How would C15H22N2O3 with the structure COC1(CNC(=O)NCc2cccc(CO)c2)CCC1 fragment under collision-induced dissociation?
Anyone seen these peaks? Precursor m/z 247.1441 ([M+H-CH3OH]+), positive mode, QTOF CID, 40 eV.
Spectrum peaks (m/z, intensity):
65.039   4 (C5H5+)
67.054   22 (C5H7+)
77.039   21 (C6H5+)
80.050   2 (C5H6N+)
82.065   7 (C5H8N+)
84.081   34 (C5H10N+)
91.054   25 (C7H7+)
93.070   2 (C7H9+)
103.054   8 (C8H7+)
105.070   9 (C8H9+)
117.057   2 (C8H7N+)
121.065   100 (C8H9O+)
128.062   7
129.071   6
141.071   9
144.081   4
146.061   9 (C9H8NO+)
153.070   4
154.078   8
Collision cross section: 156.6
